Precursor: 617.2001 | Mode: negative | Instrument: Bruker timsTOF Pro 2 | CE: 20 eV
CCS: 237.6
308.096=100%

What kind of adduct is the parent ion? [2M-H]-. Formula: C15H19NO4S. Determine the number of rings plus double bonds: 7.
